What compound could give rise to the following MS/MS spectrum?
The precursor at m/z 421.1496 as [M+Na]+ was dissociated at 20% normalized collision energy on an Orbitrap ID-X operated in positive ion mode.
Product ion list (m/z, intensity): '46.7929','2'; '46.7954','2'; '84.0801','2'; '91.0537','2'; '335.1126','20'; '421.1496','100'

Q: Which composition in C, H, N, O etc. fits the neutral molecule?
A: C19H27ClN2O5
Q: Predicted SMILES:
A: COC(=O)CC(NC(=O)C(NC(=O)OC(C)C)C(C)C)c1ccc(Cl)cc1
Q: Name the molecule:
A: (S,S)-Valifenalate
